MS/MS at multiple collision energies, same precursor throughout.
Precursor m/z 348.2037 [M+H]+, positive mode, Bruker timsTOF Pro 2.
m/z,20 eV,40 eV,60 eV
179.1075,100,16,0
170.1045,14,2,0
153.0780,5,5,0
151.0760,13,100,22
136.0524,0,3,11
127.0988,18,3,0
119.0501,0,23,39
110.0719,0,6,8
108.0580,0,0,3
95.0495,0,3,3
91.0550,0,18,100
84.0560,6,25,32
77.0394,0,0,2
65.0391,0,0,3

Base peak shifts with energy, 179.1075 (C11H15O2+) first, then 91.0550 (C7H7+) at the top of the ramp.
1. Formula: C17H25N5O3
2. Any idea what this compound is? 1-[1-(4-ethoxy-3-methoxyphenyl)ethyl]-3-[1-(4-methyl-4H-1,2,4-triazol-3-yl)ethyl]urea
3. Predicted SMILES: CCOc1ccc(C(C)NC(=O)NC(C)c2nncn2C)cc1OC
